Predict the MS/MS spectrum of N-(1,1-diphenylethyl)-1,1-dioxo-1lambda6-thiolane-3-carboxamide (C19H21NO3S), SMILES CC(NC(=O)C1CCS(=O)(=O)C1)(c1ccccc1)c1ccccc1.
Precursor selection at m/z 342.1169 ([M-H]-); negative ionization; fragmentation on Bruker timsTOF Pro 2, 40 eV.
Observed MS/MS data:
63.963 81 O2S-
64.971 21 HO2S-
90.986 100 C2H3O2S-
101.007 3 C4H5OS-
112.995 2 C4H3NOS-
119.016 4 C4H7O2S-
198.102 2
200.108 3 C13H14NO-
276.141 53 C19H18NO-
278.155 10 C19H20NO-
Collision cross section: 182.7
